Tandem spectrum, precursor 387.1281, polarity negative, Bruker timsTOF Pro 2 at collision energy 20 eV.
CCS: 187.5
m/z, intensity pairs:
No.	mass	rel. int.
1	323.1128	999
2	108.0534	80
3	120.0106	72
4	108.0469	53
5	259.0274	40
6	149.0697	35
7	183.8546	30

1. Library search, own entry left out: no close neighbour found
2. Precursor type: [M+HCOO]-
3. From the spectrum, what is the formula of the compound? C15H17F3N4O2
4. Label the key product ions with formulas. 323.1128 C15H14F3N4O-
5. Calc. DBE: 8
6. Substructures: alcohol; pyridine; piperidine; trifluoromethyl
7. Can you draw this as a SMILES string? n1oc(CC2(O)CCCN(c3cccc(C(F)(F)F)n3)C2)nc1C
